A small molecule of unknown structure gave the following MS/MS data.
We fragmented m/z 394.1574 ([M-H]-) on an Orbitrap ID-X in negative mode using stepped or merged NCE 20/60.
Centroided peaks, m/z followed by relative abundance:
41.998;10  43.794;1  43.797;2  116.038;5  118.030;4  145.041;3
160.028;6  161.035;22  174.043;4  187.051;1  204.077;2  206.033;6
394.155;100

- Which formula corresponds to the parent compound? C22H22FN3O3
- 2D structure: O=C(c1ccc(F)cc1)C1CCN(CCn2c(=O)[nH]c3ccccc3c2=O)CC1
- Name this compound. Ketanserin
